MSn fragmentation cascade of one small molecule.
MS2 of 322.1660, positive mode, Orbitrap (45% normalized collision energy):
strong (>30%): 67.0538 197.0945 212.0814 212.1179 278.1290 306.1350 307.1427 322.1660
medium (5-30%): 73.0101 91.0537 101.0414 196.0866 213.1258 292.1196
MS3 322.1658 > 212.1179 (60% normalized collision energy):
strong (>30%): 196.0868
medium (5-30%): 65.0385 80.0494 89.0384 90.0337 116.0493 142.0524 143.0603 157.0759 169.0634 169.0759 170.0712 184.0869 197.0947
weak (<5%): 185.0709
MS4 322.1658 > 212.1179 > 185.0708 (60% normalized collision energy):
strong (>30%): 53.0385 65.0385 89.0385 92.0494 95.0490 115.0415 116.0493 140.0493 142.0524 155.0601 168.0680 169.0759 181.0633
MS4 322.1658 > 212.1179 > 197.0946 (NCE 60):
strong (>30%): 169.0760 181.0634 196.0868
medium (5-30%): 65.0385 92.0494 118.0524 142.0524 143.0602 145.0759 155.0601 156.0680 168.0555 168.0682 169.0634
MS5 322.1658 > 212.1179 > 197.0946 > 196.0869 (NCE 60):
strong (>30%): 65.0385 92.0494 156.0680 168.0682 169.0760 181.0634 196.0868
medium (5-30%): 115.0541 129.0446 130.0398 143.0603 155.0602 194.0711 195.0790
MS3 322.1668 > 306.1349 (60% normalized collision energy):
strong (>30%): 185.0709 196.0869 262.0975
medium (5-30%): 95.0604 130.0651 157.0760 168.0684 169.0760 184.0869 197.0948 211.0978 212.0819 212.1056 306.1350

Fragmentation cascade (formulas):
C18H20N5O+ -(C5H6N2O)-> C13H14N3+ -(CH3)-> C12H11N3+ -(H)-> C12H10N3+
C18H20N5O+ -(CH4)-> C17H16N5O+
1. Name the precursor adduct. [M+H]+
2. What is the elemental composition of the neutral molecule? C18H19N5O
3. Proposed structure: Cc1ccc(Oc2ccc(Nc3cc(C(C)C)ncn3)cc2)nn1
